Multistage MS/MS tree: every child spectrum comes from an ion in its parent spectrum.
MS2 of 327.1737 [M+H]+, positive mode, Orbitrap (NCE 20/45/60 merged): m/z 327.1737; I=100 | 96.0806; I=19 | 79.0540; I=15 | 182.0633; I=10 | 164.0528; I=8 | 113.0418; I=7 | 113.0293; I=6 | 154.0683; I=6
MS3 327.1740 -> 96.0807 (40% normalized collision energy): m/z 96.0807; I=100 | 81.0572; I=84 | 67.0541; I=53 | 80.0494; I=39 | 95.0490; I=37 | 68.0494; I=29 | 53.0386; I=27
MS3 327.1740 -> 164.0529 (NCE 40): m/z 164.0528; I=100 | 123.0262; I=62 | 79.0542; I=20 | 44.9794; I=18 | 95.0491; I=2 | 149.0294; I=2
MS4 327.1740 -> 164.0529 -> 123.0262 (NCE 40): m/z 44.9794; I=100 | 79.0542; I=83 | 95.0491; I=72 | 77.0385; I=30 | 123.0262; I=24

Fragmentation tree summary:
C16H27N2O3S+ -(C10H17NO3S)-> C6H10N+
C16H27N2O3S+ -(C7H17NO3)-> C9H10NS+ -(C2H3N)-> C7H7S+
Formula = C16H26N2O3S
Smiles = C(C)(C)Cc1nc(C)sc1C(=O)N1CCC(O)(COC)CC1
